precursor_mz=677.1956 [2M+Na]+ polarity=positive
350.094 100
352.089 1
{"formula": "C17H17N3O2S", "instrument": "Bruker timsTOF Pro 2", "collision_energy": "20 eV", "ccs": "243.8"}
